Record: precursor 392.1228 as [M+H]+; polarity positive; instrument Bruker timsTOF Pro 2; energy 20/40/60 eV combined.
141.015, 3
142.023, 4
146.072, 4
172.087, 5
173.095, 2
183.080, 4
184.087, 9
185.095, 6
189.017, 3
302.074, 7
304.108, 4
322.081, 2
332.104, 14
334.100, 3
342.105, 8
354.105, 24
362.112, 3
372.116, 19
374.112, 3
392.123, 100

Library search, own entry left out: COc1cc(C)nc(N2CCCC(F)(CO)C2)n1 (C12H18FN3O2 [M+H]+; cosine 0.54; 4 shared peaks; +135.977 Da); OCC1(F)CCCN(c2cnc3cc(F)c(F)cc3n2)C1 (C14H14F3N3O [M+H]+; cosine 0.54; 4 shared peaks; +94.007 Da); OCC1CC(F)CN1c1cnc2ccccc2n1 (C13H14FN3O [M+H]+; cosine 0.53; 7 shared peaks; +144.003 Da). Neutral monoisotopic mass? 391.1144. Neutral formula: C19H16F3N3O3. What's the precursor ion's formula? C19H17F3N3O3+. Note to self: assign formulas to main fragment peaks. 372.116 C19H16F2N3O3+, 354.105 C19H14F2N3O2+, 332.104 C19H14N3O3+. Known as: 5-hydroxy-N-[2-(oxolan-2-yl)-1H-1,3-benzodiazol-5-yl]-2-(trifluoromethyl)benzamide. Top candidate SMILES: O=C(Nc1ccc2[nH]c(C3CCCO3)nc2c1)c1cc(O)ccc1C(F)(F)F.
